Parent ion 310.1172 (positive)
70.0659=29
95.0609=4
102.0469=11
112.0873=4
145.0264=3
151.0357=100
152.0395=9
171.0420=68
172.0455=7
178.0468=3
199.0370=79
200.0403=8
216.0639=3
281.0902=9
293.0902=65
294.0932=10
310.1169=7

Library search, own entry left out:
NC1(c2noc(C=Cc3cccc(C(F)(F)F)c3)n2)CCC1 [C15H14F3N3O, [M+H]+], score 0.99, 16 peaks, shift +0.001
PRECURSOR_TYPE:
[M+H]+
Predicted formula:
C15H14F3N3O
Structural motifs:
primary amine; benzene ring; trifluoromethyl
Structure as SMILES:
NC1(c2noc(C=Cc3ccc(C(F)(F)F)cc3)n2)CCC1
Instrument:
Bruker timsTOF Pro 2
Energy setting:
stepped 20/40/60 eV
